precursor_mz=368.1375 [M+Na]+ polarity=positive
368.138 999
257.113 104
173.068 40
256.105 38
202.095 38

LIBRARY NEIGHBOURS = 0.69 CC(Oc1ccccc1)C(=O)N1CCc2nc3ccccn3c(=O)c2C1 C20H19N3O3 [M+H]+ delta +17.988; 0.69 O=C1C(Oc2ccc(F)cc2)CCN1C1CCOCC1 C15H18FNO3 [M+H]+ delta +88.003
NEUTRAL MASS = 345.1489
CANDIDATE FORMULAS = C10H24FN5O5S (+0.2 ppm), C15H25Cl2N5 (-1.2 ppm), C11H28N3O5PS (-1.3 ppm), C18H20FN3O3 (-1.7 ppm), C13H29ClFN3S2 (+2.1 ppm); 30 CHNOPSFCl formulas within 5 ppm
FORMULA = C18H20FN3O3
PRECURSOR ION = C18H20FN3NaO3+
SMILES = C(C)(Oc1ccccc1F)C(=O)N1CC(Cn2nc(C)ccc2=O)C1
INSTRUMENT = Orbitrap ID-X
COLLISION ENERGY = NCE 20
